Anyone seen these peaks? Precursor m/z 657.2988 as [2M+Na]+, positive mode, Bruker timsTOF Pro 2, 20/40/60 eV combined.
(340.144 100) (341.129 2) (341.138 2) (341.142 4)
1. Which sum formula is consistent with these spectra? C17H20FN3O2
